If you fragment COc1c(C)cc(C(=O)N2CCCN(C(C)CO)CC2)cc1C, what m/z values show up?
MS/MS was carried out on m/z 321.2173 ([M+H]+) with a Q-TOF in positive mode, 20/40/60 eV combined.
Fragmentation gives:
> 30 %	163.077 [C10H11O2+], 321.218 [C18H29N2O3+]
5–30 %	79.055 [C6H7+], 105.071 [C8H9+], 220.134 [C13H18NO2+]
≤ 5 %	77.040 [C6H5+], 91.055 [C7H7+], 103.055 [C8H7+]
